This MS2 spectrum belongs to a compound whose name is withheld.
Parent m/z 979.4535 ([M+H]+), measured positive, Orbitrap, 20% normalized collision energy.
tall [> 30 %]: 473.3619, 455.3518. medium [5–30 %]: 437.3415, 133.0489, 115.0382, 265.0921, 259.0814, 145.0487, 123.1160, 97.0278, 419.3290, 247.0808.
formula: C46H74O20S
smiles: OCC1OC(OC2C(OC3CCC4(C)C(CCC5(C)C4CCC4C6C7(CC45CO7)OCC(C=C(C)C)C6(C)O)C3(C)C)OCC(O)C2OC2OC(COS(=O)(=O)O)C(O)C(O)C2O)C(O)C1O
name: Bacopaside I
